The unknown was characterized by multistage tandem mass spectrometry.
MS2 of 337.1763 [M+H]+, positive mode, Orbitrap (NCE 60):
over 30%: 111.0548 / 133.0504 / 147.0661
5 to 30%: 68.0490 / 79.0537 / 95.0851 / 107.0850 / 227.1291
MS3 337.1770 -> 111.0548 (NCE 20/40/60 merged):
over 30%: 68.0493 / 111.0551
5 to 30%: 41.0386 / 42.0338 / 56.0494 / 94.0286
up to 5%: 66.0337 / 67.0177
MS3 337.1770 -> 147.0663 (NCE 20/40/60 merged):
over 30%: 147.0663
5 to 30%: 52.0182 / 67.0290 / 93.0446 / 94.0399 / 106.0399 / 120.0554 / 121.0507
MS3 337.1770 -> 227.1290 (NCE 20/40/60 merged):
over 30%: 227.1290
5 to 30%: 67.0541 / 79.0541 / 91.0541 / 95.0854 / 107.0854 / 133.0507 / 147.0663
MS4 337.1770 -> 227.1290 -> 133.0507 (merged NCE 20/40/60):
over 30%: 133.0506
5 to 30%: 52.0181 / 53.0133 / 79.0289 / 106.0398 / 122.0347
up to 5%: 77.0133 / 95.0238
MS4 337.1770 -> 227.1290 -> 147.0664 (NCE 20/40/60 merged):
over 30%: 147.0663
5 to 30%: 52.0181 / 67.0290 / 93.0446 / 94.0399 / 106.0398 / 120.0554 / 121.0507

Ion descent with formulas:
C18H21N6O+ -(C13H14N4)-> C5H7N2O+
C18H21N6O+ -(C11H14N2O)-> C7H7N4+
C18H21N6O+ -(C5H6N2O)-> C13H15N4+ -(C7H10)-> C6H5N4+
C18H21N6O+ -(C5H6N2O)-> C13H15N4+ -(C6H8)-> C7H7N4+
Question: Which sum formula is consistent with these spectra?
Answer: C18H20N6O
Question: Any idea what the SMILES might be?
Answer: Cc1ccnc(OCC23CCCC2CN(c2nccc(C#N)n2)C3)n1
